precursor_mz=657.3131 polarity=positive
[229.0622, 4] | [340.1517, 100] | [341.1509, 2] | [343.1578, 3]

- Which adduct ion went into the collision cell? [2M+Na]+
- Monoisotopic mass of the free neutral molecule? 317.1627
- Candidate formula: C18H23NO4
- Annotate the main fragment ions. 340.1517 C18H23NNaO4+
- Substructures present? carboxylic acid; amide; methoxy; benzene ring; pyrrolidine
- What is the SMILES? COc1ccc2c(c1)CCCC2CC(=O)N1CCC(C(=O)O)C1
- Name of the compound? 1-[2-(6-methoxy-1,2,3,4-tetrahydronaphthalen-1-yl)acetyl]pyrrolidine-3-carboxylic acid
- Instrument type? Bruker timsTOF Pro 2
- Collision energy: 20/40/60 eV combined
- CCS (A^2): 233.9
